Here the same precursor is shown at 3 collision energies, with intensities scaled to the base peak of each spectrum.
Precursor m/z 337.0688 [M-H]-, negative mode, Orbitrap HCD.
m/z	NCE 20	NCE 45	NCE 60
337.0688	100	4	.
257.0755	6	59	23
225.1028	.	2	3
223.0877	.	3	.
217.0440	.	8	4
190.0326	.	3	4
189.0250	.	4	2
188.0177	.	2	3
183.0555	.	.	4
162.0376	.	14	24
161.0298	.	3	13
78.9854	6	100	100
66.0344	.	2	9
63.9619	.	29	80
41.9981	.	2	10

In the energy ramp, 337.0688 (C15H17N2O3S2-) starts as the base peak and 78.9854 (CH3O2S-) ends as it.
{"fragments": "257.0755 C14H13N2OS-; 162.0376 C9H8NS-; 161.0298 C9H7NS-; 78.9854 CH3O2S-; 63.9619 O2S-", "formula": "C15H18N2O3S2", "smiles": "Cc1ccc(-c2c[nH]cc2C(=O)N2CCC(S(C)(=O)=O)C2)s1"}
